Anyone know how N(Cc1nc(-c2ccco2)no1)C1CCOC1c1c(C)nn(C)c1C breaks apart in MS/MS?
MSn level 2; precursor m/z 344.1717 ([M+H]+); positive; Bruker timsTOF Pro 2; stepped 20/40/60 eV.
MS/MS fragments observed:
#m/z	abundance	Annotation
111.0922	44	C6H11N2+
123.0922	100	C7H11N2+
151.0872	20	C8H11N2O+
179.1186	33	C10H15N2O+
206.0929	19	C10H12N3O2+
234.0880	21	C11H12N3O3+
326.1618	21	C17H20N5O2+
344.1722	19	C17H22N5O3+
